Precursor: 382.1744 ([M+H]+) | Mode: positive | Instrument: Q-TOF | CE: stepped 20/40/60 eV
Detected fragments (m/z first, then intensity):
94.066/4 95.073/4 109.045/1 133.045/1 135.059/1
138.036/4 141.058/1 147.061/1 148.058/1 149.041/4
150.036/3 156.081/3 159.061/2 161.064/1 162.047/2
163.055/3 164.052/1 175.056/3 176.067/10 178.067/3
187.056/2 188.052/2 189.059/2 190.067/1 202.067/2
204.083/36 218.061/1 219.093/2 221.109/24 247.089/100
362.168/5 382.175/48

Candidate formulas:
C19H22F3N3O2 (+1.9 ppm), C9H23F4N9OS (-2.9 ppm), C13H25ClFN7O3 (-5.3 ppm); 82 CHNOPSFCl formulas within 10 ppm
Predicted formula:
C19H22F3N3O2
Inferred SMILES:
O=C(NCC1CCCC1(F)F)N1CCC(c2noc3cc(F)ccc23)CC1
